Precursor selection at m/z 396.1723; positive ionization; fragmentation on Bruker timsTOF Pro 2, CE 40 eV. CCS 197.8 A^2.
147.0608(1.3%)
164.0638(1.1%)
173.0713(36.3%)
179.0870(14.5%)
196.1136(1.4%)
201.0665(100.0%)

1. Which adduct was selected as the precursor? [M+H]+
2. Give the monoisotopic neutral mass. 395.1645
3. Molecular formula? C22H22FN3O3
4. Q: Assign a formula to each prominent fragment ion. 179.0870 C11H12FO+; 173.0713 C10H9N2O+
5. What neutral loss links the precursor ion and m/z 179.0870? C11H11N3O2
6. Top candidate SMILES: COc1ccc(C2CCCN2C(=O)CCc2nc3ccccc3c(=O)[nH]2)cc1F
